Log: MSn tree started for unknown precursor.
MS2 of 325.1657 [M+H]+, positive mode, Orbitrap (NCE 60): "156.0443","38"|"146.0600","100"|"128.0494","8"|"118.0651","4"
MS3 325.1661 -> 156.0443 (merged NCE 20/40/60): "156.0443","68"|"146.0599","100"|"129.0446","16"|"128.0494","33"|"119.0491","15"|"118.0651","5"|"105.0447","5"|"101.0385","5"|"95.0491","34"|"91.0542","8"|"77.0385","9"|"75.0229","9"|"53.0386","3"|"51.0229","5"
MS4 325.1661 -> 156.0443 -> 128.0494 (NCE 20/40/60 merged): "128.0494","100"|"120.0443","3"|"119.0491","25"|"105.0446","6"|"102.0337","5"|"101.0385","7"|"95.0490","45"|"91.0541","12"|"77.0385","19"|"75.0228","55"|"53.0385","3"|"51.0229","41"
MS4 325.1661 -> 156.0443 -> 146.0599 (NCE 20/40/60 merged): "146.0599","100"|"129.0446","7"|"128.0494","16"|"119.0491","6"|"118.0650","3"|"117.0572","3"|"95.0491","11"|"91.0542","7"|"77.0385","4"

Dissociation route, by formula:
C18H21N4O2+ -(C8H15N3O)-> C10H6NO+ -(CO)-> C9H6N+
Question: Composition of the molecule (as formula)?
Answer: C18H20N4O2
Question: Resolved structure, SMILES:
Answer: O=C(c1cncc2ccccc12)N1CCC(N2CCNC2=O)CC1
